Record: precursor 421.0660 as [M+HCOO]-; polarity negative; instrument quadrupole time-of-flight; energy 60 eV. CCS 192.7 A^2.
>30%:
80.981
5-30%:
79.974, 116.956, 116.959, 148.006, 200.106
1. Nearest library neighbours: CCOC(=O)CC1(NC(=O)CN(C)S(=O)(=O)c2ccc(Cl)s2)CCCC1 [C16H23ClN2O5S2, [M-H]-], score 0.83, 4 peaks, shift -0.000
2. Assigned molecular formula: C15H21ClN2O3S2
3. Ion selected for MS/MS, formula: C16H22ClN2O5S2-
4. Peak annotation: 148.006 C4H6NO3S-, 116.956 C4H2ClS-, 80.981 C4HS-, 79.974 C4S-
5. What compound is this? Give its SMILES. CN(CC(=O)NCCC1=CCCCC1)S(=O)(=O)c1ccc(Cl)s1
